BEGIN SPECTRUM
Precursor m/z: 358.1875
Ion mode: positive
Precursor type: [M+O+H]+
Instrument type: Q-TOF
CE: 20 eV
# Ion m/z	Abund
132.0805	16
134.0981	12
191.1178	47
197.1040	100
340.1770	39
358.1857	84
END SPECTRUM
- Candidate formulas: C18H23N5O2 (+0.4 ppm), C15H32FNO2S2 (-1.6 ppm), C17H28ClN3O2 (-5.0 ppm), C15H27N5O2S (-9.5 ppm); 30 CHNOPSFCl formulas within 10 ppm
- Elemental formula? C18H23N5O2
- Annotate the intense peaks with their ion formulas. 340.1770 C18H22N5O2+; 197.1040 C8H13N4O2+; 191.1178 C11H15N2O+
- SMILES: COC1CC(c2ncn[nH]2)N(CC(=O)N2CCc3ccccc3C2)C1
